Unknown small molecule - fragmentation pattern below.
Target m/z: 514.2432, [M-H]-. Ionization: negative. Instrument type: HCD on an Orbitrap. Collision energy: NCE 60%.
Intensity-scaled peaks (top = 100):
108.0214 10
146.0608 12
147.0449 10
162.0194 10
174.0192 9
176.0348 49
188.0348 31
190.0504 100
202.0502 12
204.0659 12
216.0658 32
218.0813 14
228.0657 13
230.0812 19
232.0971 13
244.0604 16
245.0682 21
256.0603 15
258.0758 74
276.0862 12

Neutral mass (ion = [M-H]-): 514.2432 + 1.0073 = 515.2505 Da.
5 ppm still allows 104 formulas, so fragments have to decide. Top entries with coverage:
C29H38FNO4S -0.2 ppm, 100%
C22H38N5O7P -0.8 ppm, 100%
C28H37NO8 -2.8 ppm, 100%
Fragment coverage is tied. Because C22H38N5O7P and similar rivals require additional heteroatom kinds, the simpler C28H37NO8 is chosen (-2.8 ppm; RDBE 11).
Taking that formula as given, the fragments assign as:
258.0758 C14H12NO4-, loss of C14H24O4
216.0658 C12H10NO3-, loss of C16H26O5
190.0504 C10H8NO3-, loss of C18H28O5
188.0348 C10H6NO3-, loss of C18H30O5
176.0348 C9H6NO3-, loss of C19H30O5
Each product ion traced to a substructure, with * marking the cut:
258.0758 *CCC1(C)Oc2c(c(O)cc3c2CN(*)C3=O)CC1O
It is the C28H37NO8 compound drawn as CC(C)=CCCC(C)=CCCC1(C)Oc2c(c(O)cc3c2CN(C(CCC(=O)O)C(=O)O)C3=O)CC1O.
Without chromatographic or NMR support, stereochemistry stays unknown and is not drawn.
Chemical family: Amino acids, peptides, and analogues
